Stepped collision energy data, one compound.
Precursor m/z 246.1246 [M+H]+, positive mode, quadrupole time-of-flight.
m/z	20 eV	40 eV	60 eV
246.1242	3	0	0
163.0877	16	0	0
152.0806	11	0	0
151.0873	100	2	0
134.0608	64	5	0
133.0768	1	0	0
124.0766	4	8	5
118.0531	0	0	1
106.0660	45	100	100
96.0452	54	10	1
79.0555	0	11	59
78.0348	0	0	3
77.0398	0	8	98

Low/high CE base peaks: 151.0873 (C8H11N2O+) / 106.0660 (C7H8N+).
- Which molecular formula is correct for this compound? C13H15N3O2
- Structural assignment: CCc1ccnc(C(=O)NCc2cnoc2C)c1
